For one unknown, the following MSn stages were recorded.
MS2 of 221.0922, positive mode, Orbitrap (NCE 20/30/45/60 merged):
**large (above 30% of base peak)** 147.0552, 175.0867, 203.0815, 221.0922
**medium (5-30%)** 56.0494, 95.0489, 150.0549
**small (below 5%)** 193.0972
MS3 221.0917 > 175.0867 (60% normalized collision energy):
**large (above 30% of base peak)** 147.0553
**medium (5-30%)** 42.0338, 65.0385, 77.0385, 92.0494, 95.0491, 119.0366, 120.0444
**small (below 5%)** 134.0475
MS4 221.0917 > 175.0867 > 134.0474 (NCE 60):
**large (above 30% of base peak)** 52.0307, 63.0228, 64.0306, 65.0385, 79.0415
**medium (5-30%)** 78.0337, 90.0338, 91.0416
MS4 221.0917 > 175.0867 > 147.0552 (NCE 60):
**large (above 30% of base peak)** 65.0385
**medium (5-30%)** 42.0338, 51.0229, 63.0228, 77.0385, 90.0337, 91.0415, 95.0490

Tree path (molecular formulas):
C11H13N2O3+ -(CH2O2)-> C10H11N2O+ -(C3H5)-> C7H6N2O+
C11H13N2O3+ -(CH2O2)-> C10H11N2O+ -(C2H4)-> C8H7N2O+
{"adduct": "[M+H]+", "formula": "C11H12N2O3", "smiles": "O=C(O)c1cccc(N2CCCNC2=O)c1"}
